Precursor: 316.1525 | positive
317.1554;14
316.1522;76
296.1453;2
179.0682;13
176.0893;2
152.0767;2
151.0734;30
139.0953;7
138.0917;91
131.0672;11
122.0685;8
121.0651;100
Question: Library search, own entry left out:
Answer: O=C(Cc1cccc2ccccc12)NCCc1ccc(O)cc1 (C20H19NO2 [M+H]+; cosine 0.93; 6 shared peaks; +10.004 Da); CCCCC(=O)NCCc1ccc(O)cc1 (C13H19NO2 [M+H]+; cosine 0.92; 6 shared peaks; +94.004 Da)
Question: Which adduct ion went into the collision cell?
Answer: [M+H]+
Question: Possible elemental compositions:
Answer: C9H20F3N7S (-0.2 ppm), C16H20F3NO2 (+1.9 ppm), C13H27ClFNO2S (+5.4 ppm); 38 CHNOPSFCl formulas within 10 ppm
Question: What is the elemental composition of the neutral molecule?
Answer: C16H20F3NO2
Question: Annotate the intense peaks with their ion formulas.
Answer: 179.0682 C8H10F3O+, 151.0734 C7H10F3+, 138.0917 C8H12NO+, 131.0672 C7H9F2+, 121.0651 C8H9O+
Question: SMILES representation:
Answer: O=C(NCCc1ccc(O)cc1)C1CCCCC1C(F)(F)F
Question: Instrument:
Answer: Bruker timsTOF Pro 2
Question: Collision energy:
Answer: 20 eV
Question: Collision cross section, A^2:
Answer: 165.6
